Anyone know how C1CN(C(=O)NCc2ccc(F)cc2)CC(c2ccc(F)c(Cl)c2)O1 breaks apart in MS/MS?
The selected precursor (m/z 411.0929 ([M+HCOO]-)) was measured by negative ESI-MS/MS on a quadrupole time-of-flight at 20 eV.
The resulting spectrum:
tall (above 30% of base peak): 214.0439, 365.0866 | medium (5-30%): 171.0018 | short (below 5%): 184.0337, 194.0378
CCS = 193.9
